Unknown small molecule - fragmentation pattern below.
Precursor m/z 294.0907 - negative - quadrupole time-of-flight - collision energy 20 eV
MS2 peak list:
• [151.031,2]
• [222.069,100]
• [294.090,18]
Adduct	[M-H]-
Formula	C15H18ClNO3
Groups	carboxylic acid; amide; benzene ring; aryl chloride
Smiles	CCN(CCC(=O)O)C(=O)C1CC1c1ccccc1Cl
